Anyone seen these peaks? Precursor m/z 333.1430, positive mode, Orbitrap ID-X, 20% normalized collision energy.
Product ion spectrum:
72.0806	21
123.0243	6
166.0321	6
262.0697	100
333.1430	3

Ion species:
[M+H]+
Theoretical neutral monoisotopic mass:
332.1359
What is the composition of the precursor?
C18H22FN2OS+
Can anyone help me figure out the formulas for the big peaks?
262.0697 C14H13FNOS+; 123.0243 C7H4FO+; 72.0806 C4H10N+
Which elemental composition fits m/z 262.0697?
C14H13FNOS+
Neutral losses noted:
C4H9N (pyrrolidine) to 262.0697
Best-fit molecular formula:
C18H21FN2OS
Equivalents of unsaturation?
9
What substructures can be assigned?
amide; tertiary amine; benzene ring; pyrrolidine; thiophene; aryl fluoride
Resolved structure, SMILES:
Cc1sc(NC(=O)c2ccccc2F)c(CN2CCCC2)c1C
